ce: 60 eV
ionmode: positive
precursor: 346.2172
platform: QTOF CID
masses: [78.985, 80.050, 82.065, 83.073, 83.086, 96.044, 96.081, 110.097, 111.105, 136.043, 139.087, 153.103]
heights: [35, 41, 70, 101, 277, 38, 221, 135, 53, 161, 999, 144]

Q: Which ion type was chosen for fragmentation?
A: [M+H]+
Q: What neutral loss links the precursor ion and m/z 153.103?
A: C8H19NO2S
Q: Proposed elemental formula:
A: C16H31N3O3S
Q: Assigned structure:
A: CN(CC1CCCC1)C(=O)NC1CCN(CCS(C)(=O)=O)CC1
